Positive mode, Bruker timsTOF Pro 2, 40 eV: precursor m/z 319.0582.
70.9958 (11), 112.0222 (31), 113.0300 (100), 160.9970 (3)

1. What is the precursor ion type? [M+H]+
2. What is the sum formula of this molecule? C15H14N2O2S2
3. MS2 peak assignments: 160.9970 C5H7NOS2+; 113.0300 C5H7NS+; 112.0222 C5H6NS+
4. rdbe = 10
5. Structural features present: benzene ring, thiazole
6. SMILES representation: C(c1csc(C)n1)S(=O)Cc1cc(-c2ccccc2)no1
